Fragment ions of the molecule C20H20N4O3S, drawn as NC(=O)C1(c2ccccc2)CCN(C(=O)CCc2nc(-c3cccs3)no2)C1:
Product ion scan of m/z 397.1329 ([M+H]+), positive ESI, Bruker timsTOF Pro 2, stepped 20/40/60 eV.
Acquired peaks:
+++ [above 30% of base peak]	146.097,273.124
++ [5-30%]	91.055,117.070,129.070,131.086,136.022,144.081,157.065,174.092,179.028,191.118,200.107,207.023,228.102,397.133
